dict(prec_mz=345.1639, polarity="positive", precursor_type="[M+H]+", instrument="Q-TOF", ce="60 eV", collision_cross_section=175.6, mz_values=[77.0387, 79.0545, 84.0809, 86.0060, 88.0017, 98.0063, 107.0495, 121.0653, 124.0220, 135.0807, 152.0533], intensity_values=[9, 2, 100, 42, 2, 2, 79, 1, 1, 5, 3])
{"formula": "C19H24N2O2S", "smiles": "CCOc1ccc(CCC(=O)N2CCCCC2c2nccs2)cc1"}
